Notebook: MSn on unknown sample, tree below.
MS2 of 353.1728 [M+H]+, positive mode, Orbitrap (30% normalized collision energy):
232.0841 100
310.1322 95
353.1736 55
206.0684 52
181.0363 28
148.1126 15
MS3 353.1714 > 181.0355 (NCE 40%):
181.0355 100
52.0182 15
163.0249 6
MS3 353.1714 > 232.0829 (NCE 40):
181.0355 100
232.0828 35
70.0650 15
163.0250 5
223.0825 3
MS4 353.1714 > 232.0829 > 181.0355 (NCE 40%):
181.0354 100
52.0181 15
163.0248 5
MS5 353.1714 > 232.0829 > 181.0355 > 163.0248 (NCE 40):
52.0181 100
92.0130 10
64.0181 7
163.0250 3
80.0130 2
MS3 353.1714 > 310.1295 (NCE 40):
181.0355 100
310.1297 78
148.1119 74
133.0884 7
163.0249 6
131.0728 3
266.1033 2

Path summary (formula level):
C18H21N6O2+ -(C8H11N)-> C10H10N5O2+
C18H21N6O2+ -(C2H5N)-> C16H16N5O2+
- Proposed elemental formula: C18H20N6O2
- Which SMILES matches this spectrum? Cc1cccc(N2CCN(C(=O)c3[nH]nc4c(=O)[nH]cnc34)CC2)c1C
